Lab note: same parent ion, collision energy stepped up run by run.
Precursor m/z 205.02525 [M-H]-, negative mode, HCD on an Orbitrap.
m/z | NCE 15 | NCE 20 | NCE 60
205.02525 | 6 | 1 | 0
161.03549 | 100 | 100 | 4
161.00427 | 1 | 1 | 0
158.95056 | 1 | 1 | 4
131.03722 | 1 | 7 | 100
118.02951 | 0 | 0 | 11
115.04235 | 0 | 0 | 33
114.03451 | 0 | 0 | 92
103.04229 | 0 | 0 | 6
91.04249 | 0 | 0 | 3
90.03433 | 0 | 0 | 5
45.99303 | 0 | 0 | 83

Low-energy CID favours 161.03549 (C8H5N2O2-), whereas high-energy CID favours 131.03722 (C8H5NO-).
FORMULA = C9H6N2O4
NAME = 7-Nitroindole-2-carboxylic acid
SMILES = O=C(O)c1cc2cccc([N+](=O)[O-])c2[nH]1
